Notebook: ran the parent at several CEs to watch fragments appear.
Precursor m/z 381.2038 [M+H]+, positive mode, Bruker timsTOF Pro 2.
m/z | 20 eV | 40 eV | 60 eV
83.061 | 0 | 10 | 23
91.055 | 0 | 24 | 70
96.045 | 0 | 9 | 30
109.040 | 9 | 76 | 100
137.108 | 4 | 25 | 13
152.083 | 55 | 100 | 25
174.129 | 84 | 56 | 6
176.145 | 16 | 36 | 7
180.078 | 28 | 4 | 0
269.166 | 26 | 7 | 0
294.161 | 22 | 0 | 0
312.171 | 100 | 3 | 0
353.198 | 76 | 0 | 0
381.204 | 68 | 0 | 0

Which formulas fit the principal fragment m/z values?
176.145 C12H18N+, 174.129 C12H16N+, 109.040 C5H5N2O+, 96.045 C5H6NO+, 91.055 C7H7+
What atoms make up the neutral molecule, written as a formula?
C20H24N6O2
Structure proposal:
Cc1nnc(Cn2nnc(C(=O)N3CCC(Cc4ccccc4)CC3)c2C)o1
What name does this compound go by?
4-benzyl-1-{5-methyl-1-[(5-methyl-1,3,4-oxadiazol-2-yl)methyl]-1H-1,2,3-triazole-4-carbonyl}piperidine
